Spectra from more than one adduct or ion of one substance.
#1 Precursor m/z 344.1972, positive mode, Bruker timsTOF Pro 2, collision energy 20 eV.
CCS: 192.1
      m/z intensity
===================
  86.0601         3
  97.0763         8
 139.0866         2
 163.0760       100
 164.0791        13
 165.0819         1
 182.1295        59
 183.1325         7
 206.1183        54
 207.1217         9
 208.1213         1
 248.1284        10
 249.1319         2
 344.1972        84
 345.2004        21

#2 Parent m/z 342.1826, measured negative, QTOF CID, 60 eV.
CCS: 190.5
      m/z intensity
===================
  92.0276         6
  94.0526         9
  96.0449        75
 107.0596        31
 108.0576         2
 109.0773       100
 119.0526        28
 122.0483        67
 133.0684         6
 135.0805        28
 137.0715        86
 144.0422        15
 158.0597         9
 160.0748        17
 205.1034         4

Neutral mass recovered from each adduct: 343.1899 from 344.1972 as [M+H]+, 343.1899 from 342.1826 as [M-H]-.
Chemical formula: C19H25N3O3. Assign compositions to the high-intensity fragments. from the [M+H]+ precursor, 248.1284 C14H18NO3+, 206.1183 C12H16NO2+, 182.1295 C9H16N3O+, 163.0760 C10H11O2+, 97.0763 C5H9N2+. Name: 2-[3-(3,5-dimethyl-1H-pyrazol-4-yl)morpholine-4-carbonyl]-5-(propan-2-yl)phenol. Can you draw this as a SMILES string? C1CN(C(=O)c2ccc(C(C)C)cc2O)C(c2c(C)n[nH]c2C)CO1.
